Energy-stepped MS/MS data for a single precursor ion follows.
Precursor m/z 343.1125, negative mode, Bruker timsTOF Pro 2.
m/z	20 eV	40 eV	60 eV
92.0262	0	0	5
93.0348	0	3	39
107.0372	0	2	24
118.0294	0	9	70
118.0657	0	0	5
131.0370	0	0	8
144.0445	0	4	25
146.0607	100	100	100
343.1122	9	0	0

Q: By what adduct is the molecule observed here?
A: [M-H]-
Q: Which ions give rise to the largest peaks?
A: 146.0607 C9H8NO-; 144.0445 C9H6NO-; 118.0294 C7H4NO-
Q: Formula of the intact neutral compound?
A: C18H20N2O3S
Q: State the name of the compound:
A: N-[2-(1,3-benzoxazol-2-yl)propyl]-1-(3-methylphenyl)methanesulfonamide
Q: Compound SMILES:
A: Cc1cccc(CS(=O)(=O)NCC(C)c2nc3ccccc3o2)c1
